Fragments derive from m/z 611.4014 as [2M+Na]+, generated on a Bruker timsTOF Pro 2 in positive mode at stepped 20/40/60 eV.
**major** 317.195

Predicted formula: C15H26N4O2
Exercise: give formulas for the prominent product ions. 317.195 C15H26N4NaO2+
What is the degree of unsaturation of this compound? 5
